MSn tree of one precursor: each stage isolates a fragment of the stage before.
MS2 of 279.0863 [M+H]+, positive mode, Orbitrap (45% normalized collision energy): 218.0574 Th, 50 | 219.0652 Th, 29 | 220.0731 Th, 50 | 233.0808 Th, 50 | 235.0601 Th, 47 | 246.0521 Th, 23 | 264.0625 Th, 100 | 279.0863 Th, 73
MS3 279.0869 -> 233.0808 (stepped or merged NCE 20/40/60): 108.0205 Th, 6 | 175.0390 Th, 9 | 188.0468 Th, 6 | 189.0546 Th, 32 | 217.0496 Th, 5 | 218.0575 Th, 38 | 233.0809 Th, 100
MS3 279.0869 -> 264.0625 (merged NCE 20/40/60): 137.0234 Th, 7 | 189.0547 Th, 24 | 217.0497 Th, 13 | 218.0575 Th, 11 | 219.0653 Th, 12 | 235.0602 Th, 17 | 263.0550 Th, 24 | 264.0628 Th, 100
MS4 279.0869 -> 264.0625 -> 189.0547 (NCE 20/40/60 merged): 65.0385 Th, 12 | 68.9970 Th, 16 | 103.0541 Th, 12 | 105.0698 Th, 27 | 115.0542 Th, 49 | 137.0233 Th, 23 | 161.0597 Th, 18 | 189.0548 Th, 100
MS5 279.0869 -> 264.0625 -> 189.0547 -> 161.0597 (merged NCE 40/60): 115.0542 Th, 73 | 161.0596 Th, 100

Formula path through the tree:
C14H15O6+ -(CH2O2)-> C13H13O4+
C14H15O6+ -(CH3)-> C13H12O6+ -(C2H3O3)-> C11H9O3+ -(CO)-> C10H9O2+
{"formula": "C14H14O6", "class": "Organoheterocyclic compounds > Benzopyrans > 1-benzopyrans", "smiles": "COc1cc(OC)c2c(=O)cc(CCC(=O)O)oc2c1", "name": "3-(5,7-dimethoxy-4-oxochromen-2-yl)propanoic acid"}
